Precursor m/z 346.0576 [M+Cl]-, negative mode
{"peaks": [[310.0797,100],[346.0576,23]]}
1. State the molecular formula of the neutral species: C14H12F3N3O2
2. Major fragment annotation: 310.0797 C14H11F3N3O2-
3. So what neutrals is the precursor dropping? ClH (hydrogen chloride) to 310.0797
4. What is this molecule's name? 2-METHOXY-N-{[2-(TRIFLUOROMETHYL)PHENYL]METHYL}PYRIMIDINE-5-CARBOXAMIDE
5. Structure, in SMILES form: COc1ncc(C(=O)NCc2ccccc2C(F)(F)F)cn1
6. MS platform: Orbitrap ID-X
7. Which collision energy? NCE 15%
